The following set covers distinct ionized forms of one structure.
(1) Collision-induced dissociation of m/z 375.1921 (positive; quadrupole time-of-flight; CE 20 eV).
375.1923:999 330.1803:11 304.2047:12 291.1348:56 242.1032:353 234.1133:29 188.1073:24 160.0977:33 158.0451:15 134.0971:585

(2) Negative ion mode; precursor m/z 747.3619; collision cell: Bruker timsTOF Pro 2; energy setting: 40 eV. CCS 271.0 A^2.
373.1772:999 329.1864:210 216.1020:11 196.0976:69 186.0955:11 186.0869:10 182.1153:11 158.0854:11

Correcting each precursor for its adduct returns 374.1848 from 375.1921 as [M+H]+, 374.1846 from 747.3619 as [2M-H]-.
Formula: C20H26N2O5
Fragments: from the [M+H]+ precursor, 291.1348 C15H19N2O4+, 242.1032 C11H16NO5+, 160.0977 C7H14NO3+, 134.0971 C9H12N+
Name: 2-{1-[1-(2,3-dimethylphenyl)-5-oxopyrrolidin-3-yl]-N-(oxan-4-yl)formamido}acetic acid
Smiles: c1(C)c(C)cccc1N1CC(C(=O)N(CC(=O)O)C2CCOCC2)CC1=O
